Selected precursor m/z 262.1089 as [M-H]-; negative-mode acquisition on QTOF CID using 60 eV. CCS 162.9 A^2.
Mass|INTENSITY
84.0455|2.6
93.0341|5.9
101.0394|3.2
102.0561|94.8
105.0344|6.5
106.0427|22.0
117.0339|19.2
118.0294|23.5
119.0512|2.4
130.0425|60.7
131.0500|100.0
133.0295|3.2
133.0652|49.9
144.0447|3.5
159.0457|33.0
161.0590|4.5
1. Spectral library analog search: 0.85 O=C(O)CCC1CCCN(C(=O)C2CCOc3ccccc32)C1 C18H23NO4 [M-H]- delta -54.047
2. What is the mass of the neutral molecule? 263.1158
3. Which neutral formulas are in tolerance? C14H17NO4 (+1.6 ppm), C11H18FNO5 (-2.8 ppm), C15H13N5 (-3.5 ppm), C12H14FN5O (-7.8 ppm), C5H16F3N7S (+8.3 ppm); 14 CHNOPSFCl formulas within 10 ppm
4. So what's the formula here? C14H17NO4
5. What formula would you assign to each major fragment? 131.0500 C9H7O-; 130.0425 C9H6O-; 102.0561 C4H8NO2-
6. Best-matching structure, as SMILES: CCN(CC(=O)O)C(=O)C1CCOc2ccccc21
7. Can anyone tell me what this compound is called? 2-[1-(3,4-dihydro-2H-1-benzopyran-4-yl)-N-ethylformamido]acetic acid
